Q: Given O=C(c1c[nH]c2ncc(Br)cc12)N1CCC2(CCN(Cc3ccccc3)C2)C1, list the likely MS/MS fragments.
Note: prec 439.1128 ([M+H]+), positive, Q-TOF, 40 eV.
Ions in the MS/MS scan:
#Mass I assignment
91.0553 100 C7H7+
94.0653 2 C6H8N+
96.0816 2 C6H10N+
108.0812 2 C7H10N+
110.0974 6 C7H12N+
125.1079 8 C7H13N2+
153.1035 11 C8H13N2O+
217.1706 4 C14H21N2+
222.9510 9 C8H4BrN2O+
347.0525 3 C15H16BrN4O+
439.1133 11 C22H24BrN4O+
Ion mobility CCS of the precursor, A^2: 196.8
